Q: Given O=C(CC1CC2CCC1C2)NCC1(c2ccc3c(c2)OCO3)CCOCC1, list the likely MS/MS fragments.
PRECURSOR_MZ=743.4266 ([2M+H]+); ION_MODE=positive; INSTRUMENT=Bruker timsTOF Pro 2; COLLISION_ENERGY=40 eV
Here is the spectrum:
# m/z	relative abundance	annotation
372.217	999	C22H30NO4+
250.180	35	C15H24NO2+
236.129	113	C13H18NO3+
219.102	68	C13H15O3+
154.124	50	C9H16NO+
Ion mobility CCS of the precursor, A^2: 282.0
